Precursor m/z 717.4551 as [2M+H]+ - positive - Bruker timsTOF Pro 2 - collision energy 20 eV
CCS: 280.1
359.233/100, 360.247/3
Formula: C21H30N2O3
Fragments: 359.233 C21H31N2O3+
